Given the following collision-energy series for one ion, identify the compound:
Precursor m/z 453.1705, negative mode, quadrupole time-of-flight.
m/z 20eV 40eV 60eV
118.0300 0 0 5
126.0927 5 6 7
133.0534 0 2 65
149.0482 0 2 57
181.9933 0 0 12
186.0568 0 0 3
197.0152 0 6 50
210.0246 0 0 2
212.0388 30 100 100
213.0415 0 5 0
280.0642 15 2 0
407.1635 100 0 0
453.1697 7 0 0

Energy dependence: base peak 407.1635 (C20H27N2O5S-) at low CE -> 212.0388 (C9H10NO3S-) at high CE.
adduct: [M+HCOO]-
formula: C20H28N2O5S
smiles: CS(=O)(=O)c1ccc2c(c1)N(C(=O)CC(C)NC(=O)C1CCCCC1)CCO2
name: N-[4-(6-methanesulfonyl-3,4-dihydro-2H-1,4-benzoxazin-4-yl)-4-oxobutan-2-yl]cyclohexanecarboxamide
